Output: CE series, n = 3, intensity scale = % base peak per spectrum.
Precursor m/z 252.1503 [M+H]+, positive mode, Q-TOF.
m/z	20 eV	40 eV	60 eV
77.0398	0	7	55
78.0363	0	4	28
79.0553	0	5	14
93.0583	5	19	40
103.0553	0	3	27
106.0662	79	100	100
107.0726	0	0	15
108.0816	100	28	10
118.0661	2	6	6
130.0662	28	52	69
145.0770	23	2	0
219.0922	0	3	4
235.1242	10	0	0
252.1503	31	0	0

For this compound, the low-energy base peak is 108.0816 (C7H10N+) and the high-energy base peak is 106.0662 (C7H8N+).
- Annotated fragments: 235.1242 C16H15N2+; 145.0770 C9H9N2+; 130.0662 C9H8N+; 108.0816 C7H10N+; 106.0662 C7H8N+; 93.0583 C6H7N+; 78.0363 C5H4N+; 77.0398 C6H5+
- Give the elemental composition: C16H17N3
- Elucidated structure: Cc1ncccc1CNCc1cc2ccccc2[nH]1
